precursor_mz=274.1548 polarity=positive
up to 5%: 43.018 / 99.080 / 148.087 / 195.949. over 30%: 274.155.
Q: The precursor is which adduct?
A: [M+H]+
Q: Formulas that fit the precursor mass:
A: C15H19N3O2 (-0.7 ppm), C7H21ClFN7O (-1.8 ppm), C12H20FN3O3 (-4.9 ppm); 9 CHNOPSFCl formulas within 5 ppm
Q: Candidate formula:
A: C15H19N3O2
Q: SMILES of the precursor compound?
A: Cc1cc(NC(=O)C2OC(C)CC2C)cc2[nH]ncc12
Q: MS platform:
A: Orbitrap ID-X
Q: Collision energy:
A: 20% (normalized)
